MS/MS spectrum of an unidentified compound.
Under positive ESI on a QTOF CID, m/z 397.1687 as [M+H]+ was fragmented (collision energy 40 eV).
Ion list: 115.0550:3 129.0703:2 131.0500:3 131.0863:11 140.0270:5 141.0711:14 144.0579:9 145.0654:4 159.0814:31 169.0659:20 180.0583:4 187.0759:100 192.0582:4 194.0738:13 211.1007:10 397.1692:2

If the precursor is [M+H]+, then M = 397.1687 - 1.0073 = 396.1614 Da.
Of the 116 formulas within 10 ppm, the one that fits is C23H25ClN2O2 (+2.4 ppm, RDBE 12).
Candidate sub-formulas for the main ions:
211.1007 C11H16ClN2+, loss of C12H10O2
194.0738 C11H13ClN+, loss of C12H13NO2
187.0759 C12H11O2+, loss of C11H15ClN2
169.0659 C12H9O+, loss of C11H17ClN2O
159.0814 C11H11O+, loss of C12H15ClN2O
141.0711 C11H9+, loss of C12H17ClN2O2
131.0863 C10H11+, loss of C13H15ClN2O2
Compound: O=C(NCC1CCN(c2ccccc2Cl)C1)C1CC12CCOc1ccccc12; Formula: C23H25ClN2O2
